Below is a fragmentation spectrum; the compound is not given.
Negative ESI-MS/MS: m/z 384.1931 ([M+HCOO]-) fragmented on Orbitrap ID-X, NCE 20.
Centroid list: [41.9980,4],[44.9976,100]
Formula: C20H25N3O2
Smiles: COc1ccccc1NC(=O)NCCc1ccc2c(c1)CCCN2C
